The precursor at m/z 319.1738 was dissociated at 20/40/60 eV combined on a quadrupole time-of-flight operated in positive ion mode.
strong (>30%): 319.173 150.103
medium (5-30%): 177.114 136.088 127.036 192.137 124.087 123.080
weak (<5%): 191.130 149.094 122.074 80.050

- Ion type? [M+H]+
- Report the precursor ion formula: C17H21F2N4+
- Which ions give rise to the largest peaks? 177.114 C9H13N4+; 150.103 C8H12N3+; 136.088 C7H10N3+
- Which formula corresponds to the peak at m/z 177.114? C9H13N4+
- Neutral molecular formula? C17H20F2N4
- Unsaturation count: 9
- SMILES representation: Fc1ccc(CN2CCN(c3cc(C4CC4)n[nH]3)CC2)cc1F
